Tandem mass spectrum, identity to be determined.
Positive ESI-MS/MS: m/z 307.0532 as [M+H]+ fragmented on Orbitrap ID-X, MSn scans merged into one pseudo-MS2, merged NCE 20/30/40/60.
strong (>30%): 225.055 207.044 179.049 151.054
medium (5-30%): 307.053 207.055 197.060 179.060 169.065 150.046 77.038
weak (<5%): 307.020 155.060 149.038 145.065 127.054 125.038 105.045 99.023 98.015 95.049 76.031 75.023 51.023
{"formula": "C17H10N2O2S", "smiles": "O=C(Nc1nccs1)c1cccc2c1C(=O)c1ccccc1-2", "name": "9-oxo-N-(1,3-thiazol-2-yl)-9H-fluorene-1-carboxamide"}
